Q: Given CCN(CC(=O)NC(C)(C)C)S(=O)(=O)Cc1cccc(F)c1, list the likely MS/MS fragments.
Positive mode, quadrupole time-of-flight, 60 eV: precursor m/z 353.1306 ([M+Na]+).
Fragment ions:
Major (30-100%): 95.029 [C6H4F+]; 109.045 [C7H6F+]; 161.022; 188.033
Moderate (5-30%): 75.021; 89.039 [C7H5+]; 95.061; 144.080; 144.084; 189.023; 189.029; 214.047; 228.066; 230.077; 230.082
Minor (0-5%): 165.104; 190.036; 228.059
Ion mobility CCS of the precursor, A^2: 184.6
